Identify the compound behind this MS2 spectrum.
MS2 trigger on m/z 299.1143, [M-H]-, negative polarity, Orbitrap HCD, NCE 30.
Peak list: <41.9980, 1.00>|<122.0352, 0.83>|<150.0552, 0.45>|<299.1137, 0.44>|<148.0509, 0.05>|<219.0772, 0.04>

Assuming [M-H]-, what neutral mass results? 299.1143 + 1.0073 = 300.1216 Da.
Exam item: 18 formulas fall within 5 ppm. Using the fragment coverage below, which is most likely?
C10H17ClN8O +0.6 ppm, 98%
C9H17N8O2P +1.2 ppm, 98%
C15H16N4O3 -2.2 ppm, 100%
We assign C15H16N4O3, which fits the MS/MS peaks best (-2.2 ppm; RDBE = 10).
Working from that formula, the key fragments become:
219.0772 C11H11N2O3-, loss of C4H4N2
150.0552 C8H8NO2-, loss of C7H7N3O
148.0509 C7H6N3O-, loss of C8H9NO2
122.0352 C5H4N3O-, loss of C10H11NO2
41.9980 CNO-, loss of C14H15N3O2; cyanate
Parts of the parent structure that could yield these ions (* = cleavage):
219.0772 *C(=O)NCCNC(=O)c1cccc(OC)c1
150.0552 *NC(=O)c1cccc(OC)c1
148.0509 *CCNC(=O)c1cnccn1
122.0352 *NC(=O)c1cnccn1
Our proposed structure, COc1cccc(C(=O)NCCNC(=O)c2cnccn2)c1, matches the formula C15H16N4O3.
